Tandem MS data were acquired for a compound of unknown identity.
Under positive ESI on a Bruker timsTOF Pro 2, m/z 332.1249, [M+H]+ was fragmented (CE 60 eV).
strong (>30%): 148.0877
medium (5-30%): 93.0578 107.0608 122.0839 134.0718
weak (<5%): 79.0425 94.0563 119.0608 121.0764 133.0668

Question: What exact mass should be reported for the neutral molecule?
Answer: 331.1166
Question: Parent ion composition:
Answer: C14H20F2N3O2S+
Question: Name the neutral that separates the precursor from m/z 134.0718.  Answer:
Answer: C7H12F2O2S
Question: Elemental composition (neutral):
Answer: C14H19F2N3O2S
Question: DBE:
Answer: 6
Question: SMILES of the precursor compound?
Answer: CN1CCN(S(=O)(=O)CC2CCCC2(F)F)c2cnccc21
